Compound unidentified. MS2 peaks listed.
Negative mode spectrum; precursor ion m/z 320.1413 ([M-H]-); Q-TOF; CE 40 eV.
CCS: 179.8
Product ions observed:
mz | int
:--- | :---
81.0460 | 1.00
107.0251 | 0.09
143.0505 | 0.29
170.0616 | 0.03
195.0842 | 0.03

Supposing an [M-H]- ion, M works out to 320.1413 + 1.0073 = 321.1486 Da.
Neutral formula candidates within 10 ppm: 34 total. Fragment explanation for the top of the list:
C13H25Cl2N5 -0.4 ppm, 100%
C12H19N9S +0.5 ppm, 100%
C19H19N3O2 +2.6 ppm, 100%
Candidates C19H19N3O2 and C13H25Cl2N5 explain the spectrum equally; C19H19N3O2 is correct (+2.6 ppm, RDBE 12).
What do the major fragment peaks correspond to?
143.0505 C10H7O-, loss of C9H11N3O
107.0251 C5H3N2O-, loss of C14H15NO
81.0460 C4H5N2-, loss of C15H13NO2
It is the C19H19N3O2 compound drawn as O=C(Cc1ccn[nH]1)NC1CCCOc2c1ccc1ccccc21.
